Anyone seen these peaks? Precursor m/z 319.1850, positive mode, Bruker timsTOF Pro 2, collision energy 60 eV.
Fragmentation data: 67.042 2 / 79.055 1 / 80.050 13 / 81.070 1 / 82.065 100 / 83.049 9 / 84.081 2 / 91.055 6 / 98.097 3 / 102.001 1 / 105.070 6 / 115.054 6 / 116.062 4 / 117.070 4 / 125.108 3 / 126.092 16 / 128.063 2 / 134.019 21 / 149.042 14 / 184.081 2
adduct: [M+H]+
fragments: 149.042 C9H9S+, 134.019 C8H6S+, 126.092 C7H12NO+, 115.054 C9H7+, 105.070 C8H9+, 83.049 C5H7O+, 82.065 C5H8N+, 80.050 C5H6N+
diagnostic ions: 91.055 = benzyl/tropylium
formula: C18H26N2OS
rdbe: 7
smiles: CC1SCCN(C(=O)CC2CCNCC2)C1c1ccccc1
